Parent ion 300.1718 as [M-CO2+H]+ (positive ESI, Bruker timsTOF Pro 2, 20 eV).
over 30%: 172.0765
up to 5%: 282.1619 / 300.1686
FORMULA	C18H21N3O4
PRECURSOR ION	C17H22N3O2+
GROUPS	amide; benzene ring; pyrrolidine; pyrimidine
SMILES	CCOc1ccc(C2CCCN2C(=O)Cn2ccc(=O)[nH]c2=O)cc1
NAME	1-{2-[2-(4-ethoxyphenyl)pyrrolidin-1-yl]-2-oxoethyl}-1,2,3,4-tetrahydropyrimidine-2,4-dione
